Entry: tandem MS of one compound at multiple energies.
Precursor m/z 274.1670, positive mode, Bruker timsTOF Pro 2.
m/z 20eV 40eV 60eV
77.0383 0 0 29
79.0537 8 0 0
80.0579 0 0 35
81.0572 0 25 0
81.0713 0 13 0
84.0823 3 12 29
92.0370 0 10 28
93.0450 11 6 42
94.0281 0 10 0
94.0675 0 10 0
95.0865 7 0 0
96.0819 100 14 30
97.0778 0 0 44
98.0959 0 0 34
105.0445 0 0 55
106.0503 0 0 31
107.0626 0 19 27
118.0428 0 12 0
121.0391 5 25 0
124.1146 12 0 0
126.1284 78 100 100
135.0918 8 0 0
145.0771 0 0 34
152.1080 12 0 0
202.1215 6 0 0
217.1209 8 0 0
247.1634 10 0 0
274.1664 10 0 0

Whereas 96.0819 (C6H10N+) is the most intense fragment under gentle conditions, 126.1284 (C8H16N+) prevails under harsh ones.
Which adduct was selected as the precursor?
[M+H]+
Assign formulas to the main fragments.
152.1080 C9H14NO+; 126.1284 C8H16N+; 98.0959 C6H12N+; 96.0819 C6H10N+; 84.0823 C5H10N+; 81.0713 C6H9+; 81.0572 C5H7N+; 77.0383 C6H5+
What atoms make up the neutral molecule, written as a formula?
C14H19N5O
Canonical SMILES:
CCC1CCCCCN1C(=O)c1ccc2nnnn2c1
